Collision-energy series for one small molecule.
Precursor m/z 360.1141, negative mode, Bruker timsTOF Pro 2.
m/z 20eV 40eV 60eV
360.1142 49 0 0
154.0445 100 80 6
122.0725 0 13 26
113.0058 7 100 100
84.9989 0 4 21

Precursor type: [M-H]-
What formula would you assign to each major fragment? 154.0445 C6H8N3S-; 122.0725 C6H8N3-; 84.9989 C3H3NS-
From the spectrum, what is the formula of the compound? C16H19N5O3S
Best-matching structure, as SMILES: C=CCn1c(C)nnc1SCCC(=O)Nc1cccc([N+](=O)[O-])c1C
